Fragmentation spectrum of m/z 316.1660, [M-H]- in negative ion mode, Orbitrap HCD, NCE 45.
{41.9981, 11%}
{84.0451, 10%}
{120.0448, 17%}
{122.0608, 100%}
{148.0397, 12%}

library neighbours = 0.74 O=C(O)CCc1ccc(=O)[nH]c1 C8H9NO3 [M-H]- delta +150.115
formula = C17H23N3O3
diagnostic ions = 41.9981 = cyanate
groups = amide; phenol; urea; benzene ring; piperidine
smiles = O=C(NCc1cccc(O)c1)NC1CCN(C(=O)C2CC2)CC1
